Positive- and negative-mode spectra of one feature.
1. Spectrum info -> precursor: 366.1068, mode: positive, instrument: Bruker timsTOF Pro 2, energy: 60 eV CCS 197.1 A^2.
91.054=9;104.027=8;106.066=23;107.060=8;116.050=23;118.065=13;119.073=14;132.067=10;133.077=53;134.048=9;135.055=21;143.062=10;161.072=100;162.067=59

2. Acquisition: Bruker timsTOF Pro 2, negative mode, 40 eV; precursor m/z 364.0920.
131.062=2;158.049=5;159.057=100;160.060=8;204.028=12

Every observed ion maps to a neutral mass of 365.0995 from 366.1068 as [M+H]+, 365.0993 from 364.0920 as [M-H]-.
1. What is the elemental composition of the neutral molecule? C17H14F3N3O3
2. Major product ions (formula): from the [M+H]+ precursor, 135.055 C7H7N2O+; 119.073 C8H9N+; 118.065 C8H8N+; 116.050 C8H6N+; 91.054 C7H7+
3. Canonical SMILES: CC(NC(=O)c1ccc(OC(F)(F)F)cc1)c1ccc2[nH]c(=O)[nH]c2c1
4. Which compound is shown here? N-[1-(2-oxo-2,3-dihydro-1H-1,3-benzodiazol-5-yl)ethyl]-4-(trifluoromethoxy)benzamide
